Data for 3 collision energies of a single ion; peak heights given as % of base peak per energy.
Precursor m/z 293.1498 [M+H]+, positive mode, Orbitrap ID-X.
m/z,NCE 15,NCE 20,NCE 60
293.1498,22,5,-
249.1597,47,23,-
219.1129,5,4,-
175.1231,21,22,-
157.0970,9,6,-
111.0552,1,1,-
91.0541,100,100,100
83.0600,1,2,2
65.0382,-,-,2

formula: C15H20N2O4
smiles: CCOC(=O)C1CNCCN1C(=O)OCc1ccccc1
